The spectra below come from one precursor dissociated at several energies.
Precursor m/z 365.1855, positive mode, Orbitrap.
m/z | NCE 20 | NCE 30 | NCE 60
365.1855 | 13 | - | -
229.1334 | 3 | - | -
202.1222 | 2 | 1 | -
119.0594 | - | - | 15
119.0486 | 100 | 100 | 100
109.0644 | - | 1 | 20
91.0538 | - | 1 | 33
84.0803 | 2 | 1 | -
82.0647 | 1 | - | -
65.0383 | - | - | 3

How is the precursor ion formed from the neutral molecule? [M+H]+
Which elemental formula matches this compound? C22H24N2O3
Enter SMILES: Cc1ccc(C(=O)N2CCC(NC(=O)C3Cc4ccccc4O3)CC2)cc1
